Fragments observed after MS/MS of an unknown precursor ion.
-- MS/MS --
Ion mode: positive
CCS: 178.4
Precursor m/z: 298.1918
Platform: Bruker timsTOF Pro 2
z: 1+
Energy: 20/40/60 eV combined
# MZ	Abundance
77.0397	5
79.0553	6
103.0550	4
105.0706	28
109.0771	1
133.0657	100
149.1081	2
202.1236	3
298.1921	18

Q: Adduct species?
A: [M+H]+
Q: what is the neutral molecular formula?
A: C18H23N3O
Q: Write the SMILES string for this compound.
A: Cc1ccc(C(=O)N2CCCC2c2c(C)n[nH]c2C)c(C)c1
